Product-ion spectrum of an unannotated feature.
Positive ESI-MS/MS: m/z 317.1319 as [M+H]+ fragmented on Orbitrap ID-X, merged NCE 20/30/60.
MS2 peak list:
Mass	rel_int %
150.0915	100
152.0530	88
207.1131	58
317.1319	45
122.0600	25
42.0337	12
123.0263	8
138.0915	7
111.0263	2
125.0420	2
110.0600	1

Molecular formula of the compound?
C17H20N2O2S
SMILES:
CCOc1ccc(NC(=O)CN2CCc3sccc3C2)cc1
